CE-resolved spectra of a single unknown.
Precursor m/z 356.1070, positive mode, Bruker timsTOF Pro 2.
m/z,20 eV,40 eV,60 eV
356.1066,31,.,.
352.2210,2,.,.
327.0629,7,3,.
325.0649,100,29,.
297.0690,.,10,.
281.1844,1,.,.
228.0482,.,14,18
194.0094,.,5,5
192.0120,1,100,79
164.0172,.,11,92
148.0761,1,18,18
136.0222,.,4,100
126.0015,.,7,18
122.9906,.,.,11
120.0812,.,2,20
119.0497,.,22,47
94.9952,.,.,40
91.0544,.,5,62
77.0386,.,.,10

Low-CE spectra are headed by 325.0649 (C17H13N2O3S+); high-CE spectra are headed by 136.0222 (C7H6NS+).
1. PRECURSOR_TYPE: [M+H]+
2. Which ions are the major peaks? 325.0649 C17H13N2O3S+; 192.0120 C9H6NO2S+; 164.0172 C8H6NOS+; 148.0761 C9H10NO+; 136.0222 C7H6NS+; 120.0812 C8H10N+; 119.0497 C8H7O+; 91.0544 C7H7+
3. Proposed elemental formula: C18H17N3O3S
4. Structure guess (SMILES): CNC(=O)c1cccc(CNC(=O)c2coc(-c3csc(C)n3)c2)c1
5. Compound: 5-(2-methyl-1,3-thiazol-4-yl)-N-{[3-(methylcarbamoyl)phenyl]methyl}furan-3-carboxamide
